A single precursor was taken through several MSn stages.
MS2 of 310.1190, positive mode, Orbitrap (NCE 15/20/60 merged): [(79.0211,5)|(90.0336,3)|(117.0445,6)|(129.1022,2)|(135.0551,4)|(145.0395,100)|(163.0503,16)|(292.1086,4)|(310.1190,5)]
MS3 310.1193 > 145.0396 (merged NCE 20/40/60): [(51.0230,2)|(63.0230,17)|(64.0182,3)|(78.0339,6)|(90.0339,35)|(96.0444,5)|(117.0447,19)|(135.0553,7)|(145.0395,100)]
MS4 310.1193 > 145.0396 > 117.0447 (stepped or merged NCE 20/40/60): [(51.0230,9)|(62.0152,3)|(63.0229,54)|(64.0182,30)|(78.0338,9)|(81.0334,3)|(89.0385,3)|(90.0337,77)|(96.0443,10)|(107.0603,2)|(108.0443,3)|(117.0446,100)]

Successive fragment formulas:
C17H16N3O3+ -(C9H11NO2)-> C8H5N2O+ -(CO)-> C7H5N2+
adduct: [M+H]+
formula: C17H15N3O3
smiles: O=C(NCC(C(=O)O)c1ccccc1)c1cnn2ccccc12
